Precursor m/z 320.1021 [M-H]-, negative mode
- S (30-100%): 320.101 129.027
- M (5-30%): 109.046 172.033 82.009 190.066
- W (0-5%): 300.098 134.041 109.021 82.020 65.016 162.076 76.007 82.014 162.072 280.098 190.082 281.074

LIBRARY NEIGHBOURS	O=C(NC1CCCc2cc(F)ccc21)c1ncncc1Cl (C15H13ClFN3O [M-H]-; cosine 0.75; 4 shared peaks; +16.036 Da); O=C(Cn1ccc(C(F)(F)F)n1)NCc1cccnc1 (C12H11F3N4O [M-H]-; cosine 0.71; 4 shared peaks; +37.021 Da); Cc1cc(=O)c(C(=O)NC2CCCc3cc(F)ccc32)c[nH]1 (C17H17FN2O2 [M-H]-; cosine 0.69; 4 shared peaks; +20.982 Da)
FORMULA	C16H14F3N3O
FRAGMENTS	172.033 C6H4F2N3O-, 129.027 C5H3F2N2-, 109.046 C7H6F-
SMILES	O=C(NC1CCCc2cc(F)ccc21)c1cc(C(F)F)ncn1
NAME	6-(difluoromethyl)-N-(6-fluoro-1,2,3,4-tetrahydronaphthalen-1-yl)pyrimidine-4-carboxamide
INSTRUMENT	Bruker timsTOF Pro 2
COLLISION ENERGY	20/40/60 eV combined
CCS	174.4
